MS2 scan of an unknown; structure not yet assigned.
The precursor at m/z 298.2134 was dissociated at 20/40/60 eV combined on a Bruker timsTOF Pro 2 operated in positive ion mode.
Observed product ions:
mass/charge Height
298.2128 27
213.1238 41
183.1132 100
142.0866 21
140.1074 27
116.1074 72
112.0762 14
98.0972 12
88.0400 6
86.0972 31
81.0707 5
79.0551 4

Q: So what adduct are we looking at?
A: [M+H]+
Q: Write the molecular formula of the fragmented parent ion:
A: C15H28N3O3+
Q: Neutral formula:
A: C15H27N3O3
Q: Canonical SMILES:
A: O=C(CCNC(=O)N1CCCC(CO)C1)N1CCCCC1
